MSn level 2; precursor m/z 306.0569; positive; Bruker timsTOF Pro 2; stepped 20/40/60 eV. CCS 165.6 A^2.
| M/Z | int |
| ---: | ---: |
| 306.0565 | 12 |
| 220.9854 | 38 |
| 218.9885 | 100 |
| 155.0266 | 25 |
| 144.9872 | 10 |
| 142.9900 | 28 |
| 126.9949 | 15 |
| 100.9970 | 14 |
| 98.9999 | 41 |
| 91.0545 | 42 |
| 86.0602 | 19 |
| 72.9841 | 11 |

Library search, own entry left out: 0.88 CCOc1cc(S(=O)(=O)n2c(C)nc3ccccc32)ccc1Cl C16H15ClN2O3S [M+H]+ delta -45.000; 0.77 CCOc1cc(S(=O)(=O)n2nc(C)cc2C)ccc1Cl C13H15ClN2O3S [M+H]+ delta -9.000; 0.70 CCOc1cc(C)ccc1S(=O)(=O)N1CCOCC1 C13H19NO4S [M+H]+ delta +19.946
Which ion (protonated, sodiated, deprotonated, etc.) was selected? [M+H]+
Which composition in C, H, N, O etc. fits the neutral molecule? C12H16ClNO4S
NEUTRAL_LOSSES: C4H9NO (morpholine) to 218.9885
Which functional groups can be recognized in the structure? sulfonamide; benzene ring; morpholine; aryl chloride
Enter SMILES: CCOc1cc(S(=O)(=O)N2CCOCC2)ccc1Cl
Best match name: 4-(4-chloro-3-ethoxybenzenesulfonyl)morpholine
